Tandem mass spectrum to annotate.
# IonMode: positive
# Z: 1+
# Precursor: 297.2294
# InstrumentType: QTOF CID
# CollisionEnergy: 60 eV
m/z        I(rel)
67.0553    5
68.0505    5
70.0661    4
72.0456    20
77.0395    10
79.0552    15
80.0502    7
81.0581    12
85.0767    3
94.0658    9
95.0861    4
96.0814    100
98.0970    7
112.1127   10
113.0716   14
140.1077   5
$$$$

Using [M+H]+, the arithmetic 297.2294 - 1.0073 gives 296.2221 Da for M.
6 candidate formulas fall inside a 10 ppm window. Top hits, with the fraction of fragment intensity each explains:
C8H28N10S +0.7 ppm, 11%
C12H29FN4O3 -0.8 ppm, 5%
C15H28N4O2 +3.0 ppm, 100%
C8H25FN10O +8.2 ppm, 24%
C10H26F2N8 -9.2 ppm, 18%
Of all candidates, C15H28N4O2 explains the product ions best (+3.0 ppm, RDBE 4).
Interpreting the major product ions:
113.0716 C5H9N2O+, loss of C10H20N2O
96.0814 C6H10N+, loss of C9H19N3O2
81.0581 C5H7N+, loss of C10H22N3O2
79.0552 C6H7+, loss of C9H22N4O2
72.0456 C3H6NO+, loss of C12H23N3O
Match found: C15H28N4O2 / CN(C)C(=O)N1CCN(C(=O)CC2CCCNCC2)CC1
